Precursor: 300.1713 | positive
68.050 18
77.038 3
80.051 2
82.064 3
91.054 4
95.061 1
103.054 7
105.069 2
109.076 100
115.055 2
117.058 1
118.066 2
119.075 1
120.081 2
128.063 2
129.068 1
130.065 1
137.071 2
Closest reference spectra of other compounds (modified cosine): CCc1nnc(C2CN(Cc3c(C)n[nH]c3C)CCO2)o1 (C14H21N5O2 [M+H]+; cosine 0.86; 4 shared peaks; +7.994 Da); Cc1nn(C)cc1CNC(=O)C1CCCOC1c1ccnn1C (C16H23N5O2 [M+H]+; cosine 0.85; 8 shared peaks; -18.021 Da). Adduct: [M+H]+. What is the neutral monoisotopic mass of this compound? 299.1634. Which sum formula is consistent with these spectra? C17H21N3O2. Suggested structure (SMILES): Cc1n[nH]c(C)c1CC(=O)N1CCOC(c2ccccc2)C1. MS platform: Bruker timsTOF Pro 2. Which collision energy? 60 eV. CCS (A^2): 181.3.
